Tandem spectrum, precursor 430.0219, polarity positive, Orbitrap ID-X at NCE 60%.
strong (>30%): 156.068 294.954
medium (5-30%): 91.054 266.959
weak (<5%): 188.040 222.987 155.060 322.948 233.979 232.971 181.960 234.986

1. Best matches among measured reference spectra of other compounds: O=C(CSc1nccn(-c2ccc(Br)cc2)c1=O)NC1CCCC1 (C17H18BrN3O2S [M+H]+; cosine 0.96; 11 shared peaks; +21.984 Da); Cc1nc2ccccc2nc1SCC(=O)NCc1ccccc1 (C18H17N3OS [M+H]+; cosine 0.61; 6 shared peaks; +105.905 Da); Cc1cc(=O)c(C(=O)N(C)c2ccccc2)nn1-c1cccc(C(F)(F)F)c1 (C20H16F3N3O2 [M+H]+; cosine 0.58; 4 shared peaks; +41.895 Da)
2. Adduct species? [M+H]+
3. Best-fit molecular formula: C19H16BrN3O2S
4. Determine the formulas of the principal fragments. 294.954 C11H8BrN2OS+, 266.959 C10H8BrN2S+, 222.987 C9H8BrN2+, 188.040 C10H8N2S+, 91.054 C7H7+
5. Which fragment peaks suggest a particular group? 91.054 = benzyl/tropylium
6. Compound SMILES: O=C(CSc1nccn(-c2ccc(Br)cc2)c1=O)NCc1ccccc1
